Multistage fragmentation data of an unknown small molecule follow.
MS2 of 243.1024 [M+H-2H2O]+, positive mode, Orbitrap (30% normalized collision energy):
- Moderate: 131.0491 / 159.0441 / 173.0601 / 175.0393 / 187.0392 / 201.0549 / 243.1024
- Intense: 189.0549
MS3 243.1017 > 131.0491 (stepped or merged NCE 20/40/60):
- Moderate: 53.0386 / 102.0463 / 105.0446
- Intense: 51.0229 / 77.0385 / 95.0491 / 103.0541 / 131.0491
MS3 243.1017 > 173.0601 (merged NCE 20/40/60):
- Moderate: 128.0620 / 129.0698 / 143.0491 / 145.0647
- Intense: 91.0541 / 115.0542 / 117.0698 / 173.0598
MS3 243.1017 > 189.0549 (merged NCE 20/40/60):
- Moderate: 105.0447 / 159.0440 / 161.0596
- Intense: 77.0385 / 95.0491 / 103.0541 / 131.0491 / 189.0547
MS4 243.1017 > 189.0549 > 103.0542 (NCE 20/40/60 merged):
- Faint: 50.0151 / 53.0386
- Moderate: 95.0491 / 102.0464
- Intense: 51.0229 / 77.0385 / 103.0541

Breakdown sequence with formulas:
C15H15O3+ -(C6H8O2)-> C9H7O+
C15H15O3+ -(C4H6O)-> C11H9O2+
C15H15O3+ -(C4H6)-> C11H9O3+ -(C3H2O3)-> C8H7+
FORMULA: C15H18O5
CLASS: Phenylpropanoids and polyketides > Coumarins and derivatives
SMILES: COc1ccc2ccc(=O)oc2c1CC(O)C(C)(C)O
NAME: Meranzin
REPORTED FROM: Murraya paniculata, Phebalium tuberculosum, Murraya gleniei, Phebalium filifolium and others
